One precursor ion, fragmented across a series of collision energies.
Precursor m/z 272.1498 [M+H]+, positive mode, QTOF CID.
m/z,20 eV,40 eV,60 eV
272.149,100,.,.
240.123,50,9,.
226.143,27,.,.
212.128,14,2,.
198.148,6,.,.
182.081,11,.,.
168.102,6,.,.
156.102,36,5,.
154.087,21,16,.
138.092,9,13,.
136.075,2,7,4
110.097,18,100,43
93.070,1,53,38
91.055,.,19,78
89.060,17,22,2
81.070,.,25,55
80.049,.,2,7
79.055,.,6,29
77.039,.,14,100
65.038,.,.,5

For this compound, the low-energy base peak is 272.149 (C13H22NO5+) and the high-energy base peak is 77.039 (C6H5+).
Q: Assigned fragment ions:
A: 240.123 C12H18NO4+, 226.143 C12H20NO3+, 212.128 C11H18NO3+, 182.081 C9H12NO3+, 156.102 C8H14NO2+, 154.087 C8H12NO2+, 138.092 C8H12NO+, 110.097 C7H12N+
Q: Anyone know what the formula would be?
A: C13H21NO5
Q: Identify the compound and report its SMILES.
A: COCC(OC)C(=O)N1CC2CCCC2(C(=O)O)C1
